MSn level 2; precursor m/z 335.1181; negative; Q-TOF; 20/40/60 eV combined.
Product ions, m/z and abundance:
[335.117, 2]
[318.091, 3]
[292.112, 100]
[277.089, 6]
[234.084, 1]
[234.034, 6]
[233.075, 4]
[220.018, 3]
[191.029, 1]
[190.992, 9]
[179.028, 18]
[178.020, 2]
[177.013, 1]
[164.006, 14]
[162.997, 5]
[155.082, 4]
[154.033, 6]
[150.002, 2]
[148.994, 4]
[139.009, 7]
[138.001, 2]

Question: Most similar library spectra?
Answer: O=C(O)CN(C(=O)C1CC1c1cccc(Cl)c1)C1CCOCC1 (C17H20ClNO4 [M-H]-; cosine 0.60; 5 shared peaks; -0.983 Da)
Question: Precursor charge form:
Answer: [M-H]-
Question: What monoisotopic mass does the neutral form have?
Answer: 336.1256
Question: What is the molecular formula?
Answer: C15H20N4O3S
Question: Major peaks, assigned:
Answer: 292.112 C14H18N3O2S-, 234.034 C10H8N3O2S-, 233.075 C12H13N2OS-, 190.992 C8H3N2O2S-, 179.028 C8H7N2OS-, 164.006 C7H4N2OS-, 162.997 C7H3N2OS-, 155.082 C7H11N2O2-
Question: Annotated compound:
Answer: 2-(carbamoylamino)-N-(4-methoxy-1,3-benzothiazol-2-yl)hexanamide
Question: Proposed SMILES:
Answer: CCCCC(NC(N)=O)C(=O)Nc1nc2c(OC)cccc2s1
